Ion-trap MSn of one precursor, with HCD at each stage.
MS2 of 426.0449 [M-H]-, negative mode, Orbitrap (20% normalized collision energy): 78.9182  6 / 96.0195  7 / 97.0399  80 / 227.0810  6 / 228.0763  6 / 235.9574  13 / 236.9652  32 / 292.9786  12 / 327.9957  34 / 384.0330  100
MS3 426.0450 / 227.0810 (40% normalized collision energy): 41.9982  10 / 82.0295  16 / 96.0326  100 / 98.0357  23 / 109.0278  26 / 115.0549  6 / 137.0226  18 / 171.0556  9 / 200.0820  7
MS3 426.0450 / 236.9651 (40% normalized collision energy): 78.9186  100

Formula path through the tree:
C20H17BrN3O3-, minus C7H6BrNO gives C13H11N2O2-
C20H17BrN3O3-, minus C11H11NO2 gives C9H6BrN2O-
1. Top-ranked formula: C20H18BrN3O3
2. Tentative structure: Cc1cc(NC(=O)C(Cc2ccccc2)NC(=O)c2cccc(Br)c2)no1
